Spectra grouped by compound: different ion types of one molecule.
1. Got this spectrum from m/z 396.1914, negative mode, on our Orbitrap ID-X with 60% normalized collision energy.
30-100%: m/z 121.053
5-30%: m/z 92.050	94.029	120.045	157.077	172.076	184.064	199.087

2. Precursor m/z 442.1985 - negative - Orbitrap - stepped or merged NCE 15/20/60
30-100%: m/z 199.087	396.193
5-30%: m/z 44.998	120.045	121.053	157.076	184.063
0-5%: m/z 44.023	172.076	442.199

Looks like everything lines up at 397.1987 from 396.1914 as [M-H]-; 397.2003 from 442.1985 as [M+HCOO]- neutral.
{"formula": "C22H27N3O4", "fragments": "from the [M-H]- precursor, 199.087 C12H11N2O-; 184.064 C11H8N2O-; 157.077 C10H9N2-; 121.053 C7H7NO-; 120.045 C7H6NO-", "smiles": "c1cc(Oc2ccc(NC(=O)NCC34CCC(CO)(CC3)OC4)c(C)c2)ccn1"}
